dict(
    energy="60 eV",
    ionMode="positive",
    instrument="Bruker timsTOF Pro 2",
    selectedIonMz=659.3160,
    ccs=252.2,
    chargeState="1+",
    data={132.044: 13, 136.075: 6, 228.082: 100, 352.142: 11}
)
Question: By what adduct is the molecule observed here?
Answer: [2M+H]+
Question: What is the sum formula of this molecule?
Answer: C18H20FN3O2
Question: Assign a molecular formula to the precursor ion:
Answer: C36H41F2N6O4+
Question: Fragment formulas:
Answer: 228.082 C14H11FNO+, 136.075 C8H10NO+, 132.044 C8H6NO+
Question: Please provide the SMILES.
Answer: CC(C)NC(=O)NCc1cccc(NC(=O)c2cccc(F)c2)c1
